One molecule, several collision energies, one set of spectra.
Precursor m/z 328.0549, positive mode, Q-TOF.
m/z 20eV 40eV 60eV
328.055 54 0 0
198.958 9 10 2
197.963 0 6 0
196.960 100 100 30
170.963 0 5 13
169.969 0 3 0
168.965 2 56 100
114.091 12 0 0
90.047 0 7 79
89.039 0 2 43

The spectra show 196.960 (C8H6BrO+) as the strongest signal at low energy, with 168.965 (C7H6Br+) taking its place at high energy.
adduct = [M+H]+
formula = C14H18BrNO3
smiles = Cc1cc(Br)cc(C(=O)N2CC(CO)OCC2C)c1
